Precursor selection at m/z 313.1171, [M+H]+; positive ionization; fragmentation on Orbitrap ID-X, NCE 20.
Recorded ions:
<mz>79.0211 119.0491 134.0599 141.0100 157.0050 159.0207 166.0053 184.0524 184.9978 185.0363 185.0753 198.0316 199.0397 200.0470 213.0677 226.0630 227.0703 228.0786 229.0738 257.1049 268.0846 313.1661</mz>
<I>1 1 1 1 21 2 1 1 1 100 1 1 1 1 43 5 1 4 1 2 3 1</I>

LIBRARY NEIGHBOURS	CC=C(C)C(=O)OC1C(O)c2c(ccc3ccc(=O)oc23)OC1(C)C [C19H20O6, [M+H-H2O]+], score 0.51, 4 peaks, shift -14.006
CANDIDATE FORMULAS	C11H25N2O2PS2 (+1.0 ppm), C12H17ClN6O2 (-1.1 ppm), C7H18Cl2N10 (+1.7 ppm), C14H20ClF3O2 (-1.8 ppm), C6H17F4N6O2P (+3.7 ppm); 27 CHNOPSFCl formulas within 5 ppm
FORMULA	C12H17ClN6O2
NAME	N~1~-(3-chloro-4,5-diethoxybenzyl)-1H-tetrazole-1,5-diamine
SMILES	CCOc1cc(CNn2nnnc2N)cc(Cl)c1OCC
